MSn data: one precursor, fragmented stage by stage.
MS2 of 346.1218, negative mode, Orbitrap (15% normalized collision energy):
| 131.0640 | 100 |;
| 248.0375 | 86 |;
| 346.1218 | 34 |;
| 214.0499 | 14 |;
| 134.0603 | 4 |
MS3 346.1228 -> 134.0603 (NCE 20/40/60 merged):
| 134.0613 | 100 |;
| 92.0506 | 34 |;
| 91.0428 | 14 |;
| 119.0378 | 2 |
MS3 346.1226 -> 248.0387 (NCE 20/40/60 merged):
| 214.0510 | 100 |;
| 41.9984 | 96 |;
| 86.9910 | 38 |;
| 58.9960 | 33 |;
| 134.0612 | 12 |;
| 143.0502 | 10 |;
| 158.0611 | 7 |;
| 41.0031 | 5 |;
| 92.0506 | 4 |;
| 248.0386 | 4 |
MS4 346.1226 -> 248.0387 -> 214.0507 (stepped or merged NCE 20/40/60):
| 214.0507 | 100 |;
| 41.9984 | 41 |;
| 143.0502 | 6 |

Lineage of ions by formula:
C17H20N3O3S- -(C9H12N2O2S)-> C8H8NO-
C17H20N3O3S- -(C5H10N2)-> C12H10NO3S- -(H2S)-> C12H8NO3-
ADDUCT	[M-H]-
FORMULA	C17H21N3O3S
SMILES	CCN=C1SC(CC(=O)Nc2ccc(C(C)=O)cc2)C(=O)N1CC
